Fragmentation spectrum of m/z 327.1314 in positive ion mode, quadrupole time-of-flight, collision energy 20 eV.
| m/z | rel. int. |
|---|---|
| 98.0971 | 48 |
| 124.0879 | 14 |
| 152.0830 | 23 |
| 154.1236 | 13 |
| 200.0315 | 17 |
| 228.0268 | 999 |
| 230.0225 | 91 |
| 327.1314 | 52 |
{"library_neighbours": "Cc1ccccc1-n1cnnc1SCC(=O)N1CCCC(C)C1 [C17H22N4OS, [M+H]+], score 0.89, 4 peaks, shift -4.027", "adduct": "[M+H]+", "formula": "C14H22N4OS2", "fragments": "228.0268 C8H10N3OS2+, 98.0971 C6H12N+", "rdbe": "6", "smiles": "CC(Sc1nnc(NC2CC2)s1)C(=O)N1CCCCCC1"}
